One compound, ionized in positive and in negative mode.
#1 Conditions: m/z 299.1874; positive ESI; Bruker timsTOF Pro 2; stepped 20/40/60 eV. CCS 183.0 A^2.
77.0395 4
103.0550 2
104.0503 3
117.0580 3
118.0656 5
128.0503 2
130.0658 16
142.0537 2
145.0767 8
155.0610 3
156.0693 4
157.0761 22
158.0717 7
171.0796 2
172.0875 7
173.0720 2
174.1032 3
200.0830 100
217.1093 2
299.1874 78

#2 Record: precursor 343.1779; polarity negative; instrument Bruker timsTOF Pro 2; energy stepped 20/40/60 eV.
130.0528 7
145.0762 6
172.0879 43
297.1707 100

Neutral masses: 298.1801 from 299.1874 as [M+H]+; 298.1797 from 343.1779 as [M+HCOO]-.
Provide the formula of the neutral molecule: C17H22N4O
Assigned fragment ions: from the [M+H]+ precursor, 200.0830 C11H10N3O+; 172.0875 C10H10N3+; 158.0717 C9H8N3+; 157.0761 C10H9N2+; 145.0767 C9H9N2+
Annotation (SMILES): c1cccc(-n2ncc(NC(=O)NCC3(C)CCC3)c2C)c1
